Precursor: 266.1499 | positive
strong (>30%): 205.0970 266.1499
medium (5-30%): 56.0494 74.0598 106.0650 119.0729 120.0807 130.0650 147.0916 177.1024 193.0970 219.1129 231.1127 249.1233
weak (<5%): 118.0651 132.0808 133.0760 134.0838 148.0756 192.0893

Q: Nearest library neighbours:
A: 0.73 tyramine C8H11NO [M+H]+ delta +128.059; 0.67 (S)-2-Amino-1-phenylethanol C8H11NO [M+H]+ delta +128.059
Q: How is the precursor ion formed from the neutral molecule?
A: [M+H]+
Q: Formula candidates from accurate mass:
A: C13H19N3O3 (-0.1 ppm), C11H21F2N3S (+0.7 ppm), C8H20ClN7O (+3.2 ppm), C7H20N7O2P (+3.8 ppm), C10H20FN3O4 (-4.4 ppm)
Q: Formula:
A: C13H19N3O3
Q: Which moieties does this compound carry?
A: lactam; alcohol; primary amine; aniline nitrogen; benzene ring; morpholine
Q: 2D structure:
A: NCC(O)CNc1ccc(N2CCOCC2=O)cc1
Q: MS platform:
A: Orbitrap ID-X
Q: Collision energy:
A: stepped or merged NCE 20/30/60
